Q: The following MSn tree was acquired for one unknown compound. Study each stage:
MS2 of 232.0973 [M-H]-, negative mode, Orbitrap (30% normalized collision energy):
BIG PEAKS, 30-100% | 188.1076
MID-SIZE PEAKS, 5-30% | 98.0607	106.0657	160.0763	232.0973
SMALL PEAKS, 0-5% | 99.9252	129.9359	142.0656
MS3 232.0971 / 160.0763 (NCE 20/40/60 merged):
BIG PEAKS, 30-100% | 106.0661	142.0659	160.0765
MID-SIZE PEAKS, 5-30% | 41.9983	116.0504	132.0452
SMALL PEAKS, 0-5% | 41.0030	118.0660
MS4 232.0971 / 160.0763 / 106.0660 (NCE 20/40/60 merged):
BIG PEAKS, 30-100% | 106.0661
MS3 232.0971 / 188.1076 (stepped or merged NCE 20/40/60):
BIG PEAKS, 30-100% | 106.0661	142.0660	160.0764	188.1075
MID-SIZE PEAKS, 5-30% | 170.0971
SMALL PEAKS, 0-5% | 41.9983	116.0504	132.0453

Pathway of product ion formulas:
C13H14NO3-, minus C3H4O2 gives C10H10NO-, minus C3H2O gives C7H8N-
C13H14NO3-, minus CO2 gives C12H14NO-
Give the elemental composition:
C13H15NO3
Assigned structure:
Cc1ccc(C(=O)O)cc1NC(=O)C1CCC1
Common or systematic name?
3-[(cyclobutylcarbonyl)amino]-4-methylbenzoic acid
